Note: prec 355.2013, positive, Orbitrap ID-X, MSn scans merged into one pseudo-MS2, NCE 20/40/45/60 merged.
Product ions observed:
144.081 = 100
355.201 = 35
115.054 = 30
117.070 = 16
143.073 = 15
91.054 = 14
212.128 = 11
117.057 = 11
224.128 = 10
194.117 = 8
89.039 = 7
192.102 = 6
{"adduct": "[M+H]+", "formula": "C21H26N2O3", "groups": "ester; alcohol; methoxy; tertiary amine; benzene ring; indole; piperidine", "smiles": "COC(=O)C1C(O)CCC2CN3CCc4c([nH]c5ccccc45)C3CC21", "main_family": "Apocynaceae"}
